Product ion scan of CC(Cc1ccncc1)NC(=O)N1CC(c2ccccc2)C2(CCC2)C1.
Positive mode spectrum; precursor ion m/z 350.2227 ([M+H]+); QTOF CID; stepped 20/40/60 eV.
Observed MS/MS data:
mz	350.2233	231.1498	214.1232	129.0703	120.0813	118.0658	94.0658	91.0550
I(rel)	4	12	3	4	100	3	9	6
annotation	C22H28N3O+	C14H19N2O+	C14H16NO+	C10H9+	C8H10N+	C8H8N+	C6H8N+	C7H7+
CCS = 189.5
